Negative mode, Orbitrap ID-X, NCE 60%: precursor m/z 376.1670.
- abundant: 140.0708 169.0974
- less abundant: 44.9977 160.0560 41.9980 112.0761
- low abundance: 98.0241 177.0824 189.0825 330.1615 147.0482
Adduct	[M+HCOO]-
Neutral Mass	331.1696
Precursor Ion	C19H23FN3O4-
Fragments	169.0974 C8H13N2O2-; 160.0560 C10H7FN-; 140.0708 C7H10NO2-; 112.0761 C6H10NO-; 41.9980 CNO-
Diagnostic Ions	41.9980 = cyanate
Formula	C18H22FN3O2
Rdbe	9
Groups	amide; lactam; benzene ring; indole; aryl fluoride
Smiles	C1C(C(=O)NC(C)C)CC(=O)N1CCc1c[nH]c2ccc(F)cc12
